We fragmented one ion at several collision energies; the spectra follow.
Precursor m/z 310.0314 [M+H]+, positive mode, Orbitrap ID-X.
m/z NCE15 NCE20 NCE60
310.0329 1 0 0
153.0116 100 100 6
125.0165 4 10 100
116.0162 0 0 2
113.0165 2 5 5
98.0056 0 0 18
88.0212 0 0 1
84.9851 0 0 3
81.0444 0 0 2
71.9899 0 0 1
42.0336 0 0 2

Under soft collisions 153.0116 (C6H5N2OS+) leads; under hard collisions 125.0165 (C5H5N2S+) leads.
Question: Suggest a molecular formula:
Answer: C12H11N3O3S2
Question: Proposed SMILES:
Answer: COC(=O)c1sccc1NC(=O)CSc1ncccn1
